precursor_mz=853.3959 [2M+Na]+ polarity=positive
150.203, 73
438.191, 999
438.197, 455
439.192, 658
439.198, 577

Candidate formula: C21H29N5O2S. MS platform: Bruker timsTOF Pro 2. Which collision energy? 40 eV. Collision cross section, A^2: 277.9.
